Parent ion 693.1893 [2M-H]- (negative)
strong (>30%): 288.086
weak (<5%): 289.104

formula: C15H16F3NO5
precursor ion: C30H31F6N2O10-
groups: carboxylic acid, amide, benzene ring, morpholine, trifluoromethyl
smiles: CC1CN(C(=O)c2ccc(OCC(=O)O)cc2)CC(C(F)(F)F)O1
instrument: Bruker timsTOF Pro 2
collision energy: 60 eV
ccs: 241.4
